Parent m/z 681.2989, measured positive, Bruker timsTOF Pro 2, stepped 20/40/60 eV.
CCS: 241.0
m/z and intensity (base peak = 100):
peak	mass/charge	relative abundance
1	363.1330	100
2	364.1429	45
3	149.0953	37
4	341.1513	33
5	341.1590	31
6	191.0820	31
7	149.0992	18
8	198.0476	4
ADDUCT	[2M+H]+
NEUTRAL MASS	340.1457
FORMULA	C16H24N2O4S
PRECURSOR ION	C32H49N4O8S2+
FRAGMENTS	341.1513 C16H25N2O4S+; 191.0820 C10H11N2O2+; 149.0953 C10H13O+
SMILES	C(C)(C)(NC(=O)NC1CCCS(=O)(=O)C1)c1ccccc1OC
